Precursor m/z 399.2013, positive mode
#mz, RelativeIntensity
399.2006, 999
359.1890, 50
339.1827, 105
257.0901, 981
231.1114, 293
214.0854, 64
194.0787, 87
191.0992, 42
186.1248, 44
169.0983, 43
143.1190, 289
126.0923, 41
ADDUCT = [M+H]+
NEUTRAL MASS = 398.1930
FORMULA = C19H25F3N4O2
PRECURSOR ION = C19H26F3N4O2+
FRAGMENTS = 359.1890 C19H24FN4O2+; 339.1827 C19H23N4O2+; 257.0901 C12H12F3N2O+; 231.1114 C11H14F3N2+; 186.1248 C8H16N3O2+; 169.0983 C8H13N2O2+; 143.1190 C7H15N2O+; 126.0923 C7H12NO+
GROUPS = amide; aniline nitrogen; urea; benzene ring; piperidine; pyrrolidine; trifluoromethyl
SMILES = CC(=O)N1CCC(NC(=O)NC2CCN(c3ccccc3C(F)(F)F)C2)CC1
INSTRUMENT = Bruker timsTOF Pro 2
COLLISION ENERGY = 20 eV
CCS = 192.4
